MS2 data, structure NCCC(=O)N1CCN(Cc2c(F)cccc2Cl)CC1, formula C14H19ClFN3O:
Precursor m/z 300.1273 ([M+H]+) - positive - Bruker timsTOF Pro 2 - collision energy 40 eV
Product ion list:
{m/z=143.0061, I=100 "C7H5ClF+"; m/z=229.0900, I=20 "C11H15ClFN2+"; m/z=85.0760, I=12 "C4H9N2+"; m/z=112.0759, I=5 "C6H10NO+"; m/z=186.0482, I=4 "C9H10ClFN+"; m/z=283.1007, I=3 "C14H17ClFN2O+"; m/z=253.0908, I=2 "C13H15ClFN2+"; m/z=86.0603, I=2 "C4H8NO+"}
